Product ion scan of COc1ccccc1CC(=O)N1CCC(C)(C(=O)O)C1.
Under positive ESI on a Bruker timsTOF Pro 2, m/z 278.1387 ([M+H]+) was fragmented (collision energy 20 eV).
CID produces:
278.1393 1.00 (C15H20NO4+)
130.0868 0.93 (C6H12NO2+)
121.0653 0.34 (C8H9O+)
112.0762 0.13 (C6H10NO+)
84.0813 0.07 (C5H10N+)
91.0549 0.02 (C7H7+)
